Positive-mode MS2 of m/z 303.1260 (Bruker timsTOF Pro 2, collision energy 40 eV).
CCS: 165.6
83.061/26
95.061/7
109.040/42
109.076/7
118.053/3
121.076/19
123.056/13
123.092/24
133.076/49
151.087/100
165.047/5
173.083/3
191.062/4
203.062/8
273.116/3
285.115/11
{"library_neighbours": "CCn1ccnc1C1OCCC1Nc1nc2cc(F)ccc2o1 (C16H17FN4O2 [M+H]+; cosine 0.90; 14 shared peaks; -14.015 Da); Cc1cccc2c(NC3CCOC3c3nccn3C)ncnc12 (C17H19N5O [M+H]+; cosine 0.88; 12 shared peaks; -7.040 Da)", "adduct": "[M+H]+", "neutral_mass": "302.1179", "formula": "C15H15FN4O2", "fragments": "133.076 C8H9N2+, 109.040 C5H5N2O+, 83.061 C4H7N2+", "smiles": "Cn1ccnc1C1OCCC1Nc1nc2cc(F)ccc2o1"}
